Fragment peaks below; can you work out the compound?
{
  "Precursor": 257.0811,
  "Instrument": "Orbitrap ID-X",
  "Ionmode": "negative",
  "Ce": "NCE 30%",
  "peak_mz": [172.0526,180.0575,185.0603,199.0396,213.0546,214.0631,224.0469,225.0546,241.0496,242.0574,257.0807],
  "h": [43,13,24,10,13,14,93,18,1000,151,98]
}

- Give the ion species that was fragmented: [M-H]-
- From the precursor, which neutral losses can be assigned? CH3 (a methyl radical) to 242.0574
- Formula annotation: C15H14O4
- SMILES: COc1cc(C=Cc2cc(O)cc(O)c2)ccc1O
- Compound: Isorhapontigenin
